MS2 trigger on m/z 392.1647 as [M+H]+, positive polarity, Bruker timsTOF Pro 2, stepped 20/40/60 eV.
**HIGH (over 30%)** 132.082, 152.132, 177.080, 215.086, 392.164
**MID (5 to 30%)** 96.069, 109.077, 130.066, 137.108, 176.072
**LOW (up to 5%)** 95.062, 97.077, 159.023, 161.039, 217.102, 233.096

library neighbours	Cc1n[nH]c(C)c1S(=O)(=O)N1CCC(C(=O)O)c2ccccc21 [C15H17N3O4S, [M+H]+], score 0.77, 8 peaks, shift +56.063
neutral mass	391.1566
formula	C19H25N3O4S
fragments	177.080 C10H11NO2+, 176.072 C10H10NO2+, 152.132 C9H16N2+, 137.108 C8H13N2+, 132.082 C9H10N+, 130.066 C9H8N+, 109.077 C6H9N2+, 96.069 C5H8N2+
rdbe	9
smiles	Cc1nn(CC(C)C)c(C)c1S(=O)(=O)N1CCC(C(=O)O)c2ccccc21
name	1-{[3,5-dimethyl-1-(2-methylpropyl)-1H-pyrazol-4-yl]sulfonyl}-1,2,3,4-tetrahydroquinoline-4-carboxylic acid
